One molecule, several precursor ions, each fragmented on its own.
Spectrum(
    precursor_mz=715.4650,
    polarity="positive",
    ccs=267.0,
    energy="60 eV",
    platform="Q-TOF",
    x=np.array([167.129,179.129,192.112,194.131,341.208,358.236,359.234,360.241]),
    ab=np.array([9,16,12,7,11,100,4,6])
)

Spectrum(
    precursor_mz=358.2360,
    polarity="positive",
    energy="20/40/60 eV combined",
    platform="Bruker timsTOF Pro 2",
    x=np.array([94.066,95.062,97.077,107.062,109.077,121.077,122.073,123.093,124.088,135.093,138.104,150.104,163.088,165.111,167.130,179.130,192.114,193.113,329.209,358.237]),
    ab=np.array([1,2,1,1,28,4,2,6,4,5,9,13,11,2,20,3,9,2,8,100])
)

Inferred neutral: 357.2289 from 715.4650 as [2M+H]+, 357.2287 from 358.2360 as [M+H]+
FORMULA	C18H27N7O
FRAGMENTS	from the [2M+H]+ precursor, 358.236 C18H28N7O+, 341.208 C18H25N6O+, 192.112 C10H14N3O+, 179.129 C9H15N4+, 167.129 C8H15N4+
SMILES	Cc1c(C2CNCC2C(=O)N2CCN(c3cnn(C)c3)CC2)cnn1C
